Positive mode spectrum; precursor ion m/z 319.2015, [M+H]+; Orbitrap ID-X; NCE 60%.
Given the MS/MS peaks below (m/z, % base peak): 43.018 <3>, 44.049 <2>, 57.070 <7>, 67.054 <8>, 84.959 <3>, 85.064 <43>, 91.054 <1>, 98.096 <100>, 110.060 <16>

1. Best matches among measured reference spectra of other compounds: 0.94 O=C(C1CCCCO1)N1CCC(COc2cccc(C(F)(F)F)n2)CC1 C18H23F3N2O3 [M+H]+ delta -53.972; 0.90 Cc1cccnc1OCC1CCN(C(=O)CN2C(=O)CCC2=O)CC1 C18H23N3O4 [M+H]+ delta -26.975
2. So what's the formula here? C18H26N2O3
3. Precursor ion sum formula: C18H27N2O3+
4. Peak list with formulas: 110.060 C6H8NO+, 98.096 C6H12N+, 85.064 C5H9O+, 67.054 C5H7+, 57.070 C4H9+
5. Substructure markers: 57.070 = butyl cation
6. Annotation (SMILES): Cc1cnccc1OCC1CCN(C(=O)C2CCCCO2)CC1
